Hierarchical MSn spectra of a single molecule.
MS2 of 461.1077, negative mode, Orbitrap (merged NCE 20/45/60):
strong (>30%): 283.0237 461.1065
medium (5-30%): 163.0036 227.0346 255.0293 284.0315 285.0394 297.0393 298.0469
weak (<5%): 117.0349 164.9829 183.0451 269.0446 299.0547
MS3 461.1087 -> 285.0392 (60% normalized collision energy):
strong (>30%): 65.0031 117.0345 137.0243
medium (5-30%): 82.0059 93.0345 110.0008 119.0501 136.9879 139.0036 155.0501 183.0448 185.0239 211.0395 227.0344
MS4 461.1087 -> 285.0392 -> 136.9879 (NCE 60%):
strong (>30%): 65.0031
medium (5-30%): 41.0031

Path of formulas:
C22H21O11- -(C7H12O5)-> C15H9O6-
- Which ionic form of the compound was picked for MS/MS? [M-H]-
- Formula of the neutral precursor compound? C22H22O11
- Which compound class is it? Flavonoids / Flavonoid glycosides
- SMILES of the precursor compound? COc1c(OC2OC(CO)C(O)C(O)C2O)cc2oc(-c3ccc(O)cc3)cc(=O)c2c1O
- So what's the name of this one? Homoplantaginin
- Natural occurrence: Salvia rosmarinus, Scutellaria albida, Salvia officinalis, Eriocaulon buergerianum and 8 more
